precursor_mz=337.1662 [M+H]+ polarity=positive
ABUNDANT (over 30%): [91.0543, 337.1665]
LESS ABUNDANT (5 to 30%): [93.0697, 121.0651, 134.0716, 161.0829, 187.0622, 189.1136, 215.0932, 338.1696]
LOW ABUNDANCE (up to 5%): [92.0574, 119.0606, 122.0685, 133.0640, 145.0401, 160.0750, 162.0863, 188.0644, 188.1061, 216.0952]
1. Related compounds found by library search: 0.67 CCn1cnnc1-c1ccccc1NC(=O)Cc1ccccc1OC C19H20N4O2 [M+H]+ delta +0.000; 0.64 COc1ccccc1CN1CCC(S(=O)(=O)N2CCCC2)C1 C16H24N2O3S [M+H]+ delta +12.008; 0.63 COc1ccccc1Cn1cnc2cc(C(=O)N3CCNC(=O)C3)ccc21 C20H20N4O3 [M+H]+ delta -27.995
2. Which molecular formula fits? C19H20N4O2
3. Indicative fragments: 91.0543 = benzyl/tropylium
4. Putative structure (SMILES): C(=O)(Cc1ccccc1OC)Nc1cccc(-c2nncn2CC)c1
5. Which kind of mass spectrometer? Bruker timsTOF Pro 2
6. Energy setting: 20/40/60 eV combined
7. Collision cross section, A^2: 186.4
